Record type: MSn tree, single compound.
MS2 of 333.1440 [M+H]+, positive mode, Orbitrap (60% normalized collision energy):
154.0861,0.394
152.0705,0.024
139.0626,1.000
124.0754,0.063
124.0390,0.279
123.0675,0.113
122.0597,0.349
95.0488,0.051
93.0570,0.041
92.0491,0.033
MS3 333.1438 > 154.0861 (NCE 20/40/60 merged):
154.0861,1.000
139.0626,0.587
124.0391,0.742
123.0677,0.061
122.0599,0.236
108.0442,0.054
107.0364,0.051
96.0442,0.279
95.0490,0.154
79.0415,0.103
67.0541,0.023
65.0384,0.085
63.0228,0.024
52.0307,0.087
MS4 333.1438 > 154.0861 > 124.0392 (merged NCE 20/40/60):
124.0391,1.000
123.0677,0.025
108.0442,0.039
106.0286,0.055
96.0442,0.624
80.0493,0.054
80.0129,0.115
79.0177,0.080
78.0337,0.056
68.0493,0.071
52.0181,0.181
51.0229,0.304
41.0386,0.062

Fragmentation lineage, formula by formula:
C17H21N2O5+ -(C9H9NO3)-> C8H12NO2+ -(C2H6)-> C6H6NO2+
{"formula": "C17H20N2O5", "name": "1,3-bis(2,4-dimethoxyphenyl)urea", "smiles": "COc1ccc(NC(=O)Nc2ccc(OC)cc2OC)c(OC)c1"}
